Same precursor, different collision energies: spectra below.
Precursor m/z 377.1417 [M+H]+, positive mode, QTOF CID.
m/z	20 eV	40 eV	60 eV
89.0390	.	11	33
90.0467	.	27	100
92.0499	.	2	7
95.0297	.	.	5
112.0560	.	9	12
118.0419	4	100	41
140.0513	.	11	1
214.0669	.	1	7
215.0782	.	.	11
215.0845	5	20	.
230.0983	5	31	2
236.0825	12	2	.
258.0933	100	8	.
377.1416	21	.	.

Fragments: 258.0933 C15H13FNO2+, 230.0983 C14H13FNO+, 140.0513 C7H7FNO+, 112.0560 C6H7FN+, 89.0390 C7H5+
Formula: C21H17FN4O2
Smiles: COc1cc(F)ccc1NC(=O)c1ccc(Cn2nnc3ccccc32)cc1
